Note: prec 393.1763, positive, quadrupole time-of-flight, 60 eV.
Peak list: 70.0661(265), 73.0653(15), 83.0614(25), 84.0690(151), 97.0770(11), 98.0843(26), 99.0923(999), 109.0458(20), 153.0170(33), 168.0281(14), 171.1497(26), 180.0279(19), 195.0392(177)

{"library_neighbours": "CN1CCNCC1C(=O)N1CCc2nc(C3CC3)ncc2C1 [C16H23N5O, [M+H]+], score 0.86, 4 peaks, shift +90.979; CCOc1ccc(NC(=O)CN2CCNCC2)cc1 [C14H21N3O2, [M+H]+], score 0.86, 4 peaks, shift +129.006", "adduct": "[M+H]+", "neutral_mass": "392.1682", "candidate_formulas": "C19H25FN4O2S (+2.0 ppm), C17H30FN2O3PS (-2.2 ppm), C26H26ClF (-4.3 ppm), C18H29FO6S (+5.4 ppm); 113 CHNOPSFCl formulas within 10 ppm", "formula": "C19H25FN4O2S", "precursor_ion": "C19H26FN4O2S+", "fragments": "195.0392 C9H8FN2S+, 99.0923 C5H11N2+, 84.0690 C4H8N2+, 70.0661 C4H8N+", "diagnostic_ions": "109.0458 = fluorobenzyl", "smiles": "CC(C)(CO)N1CCN(CC(=O)Nc2nc(-c3ccc(F)cc3)cs2)CC1"}
